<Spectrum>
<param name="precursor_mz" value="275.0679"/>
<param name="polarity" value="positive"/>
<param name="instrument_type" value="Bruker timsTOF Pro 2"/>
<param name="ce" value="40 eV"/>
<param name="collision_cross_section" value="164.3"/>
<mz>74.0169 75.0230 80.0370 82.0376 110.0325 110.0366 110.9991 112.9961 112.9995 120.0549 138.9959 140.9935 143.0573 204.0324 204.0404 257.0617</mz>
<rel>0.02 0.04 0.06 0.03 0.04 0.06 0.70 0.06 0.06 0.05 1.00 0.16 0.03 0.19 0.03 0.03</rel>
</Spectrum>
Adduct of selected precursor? [M+H]+. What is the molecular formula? C13H11ClN4O. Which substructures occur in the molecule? amide; nitrile; benzene ring; pyrazole; aryl chloride. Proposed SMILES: N#CCCn1ccc(NC(=O)c2ccc(Cl)cc2)n1.
